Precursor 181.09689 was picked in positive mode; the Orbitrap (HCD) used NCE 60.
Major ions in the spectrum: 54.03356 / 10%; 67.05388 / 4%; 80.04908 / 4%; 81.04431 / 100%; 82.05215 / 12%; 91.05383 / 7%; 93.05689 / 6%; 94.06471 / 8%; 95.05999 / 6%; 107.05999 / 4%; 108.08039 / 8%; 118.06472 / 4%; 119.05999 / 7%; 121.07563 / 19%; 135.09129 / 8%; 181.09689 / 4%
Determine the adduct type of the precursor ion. [M+H]+. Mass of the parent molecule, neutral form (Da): 180.0899. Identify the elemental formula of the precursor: C9H13N2O2+. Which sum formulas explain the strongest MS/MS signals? 135.09129 C8H11N2+; 121.07563 C7H9N2+; 119.05999 C7H7N2+; 95.05999 C5H7N2+; 94.06471 C6H8N+; 93.05689 C6H7N+; 82.05215 C4H6N2+; 81.04431 C4H5N2+. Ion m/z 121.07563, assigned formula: C7H9N2+. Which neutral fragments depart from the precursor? CH2O2 (formic acid (or H2O + CO)) to 135.09129, C2H4O2 (acetic acid) to 121.07563. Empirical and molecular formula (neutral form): C9H12N2O2. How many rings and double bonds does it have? 5. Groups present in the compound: carboxylic acid, imidazole. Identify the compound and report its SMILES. O=C(O)CC1CCn2cncc2C1.
